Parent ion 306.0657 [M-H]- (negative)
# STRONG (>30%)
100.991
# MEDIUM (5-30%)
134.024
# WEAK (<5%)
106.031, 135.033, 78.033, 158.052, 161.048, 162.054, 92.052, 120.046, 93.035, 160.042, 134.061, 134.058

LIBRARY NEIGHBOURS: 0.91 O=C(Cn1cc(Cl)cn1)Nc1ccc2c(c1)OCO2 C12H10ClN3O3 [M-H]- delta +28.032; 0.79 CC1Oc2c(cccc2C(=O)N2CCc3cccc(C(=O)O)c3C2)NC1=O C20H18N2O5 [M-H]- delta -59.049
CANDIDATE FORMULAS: C14H14ClN3O3 (+2.0 ppm), C8H18FNO8S (-2.4 ppm), C12H16ClF2N3S (+2.7 ppm), C12H19ClNO4P (-3.4 ppm), C10H18ClF3NO2P (+4.6 ppm); 61 CHNOPSFCl formulas within 10 ppm
FORMULA: C14H14ClN3O3
FRAGMENTS: 134.024 C7H4NO2-; 106.031 C6H4NO-; 100.991 C3H2ClN2-
SMILES: O=C(Cn1cc(Cl)cn1)Nc1ccc2c(c1)OCCCO2
INSTRUMENT: Bruker timsTOF Pro 2
COLLISION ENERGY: 60 eV
CCS: 174.8
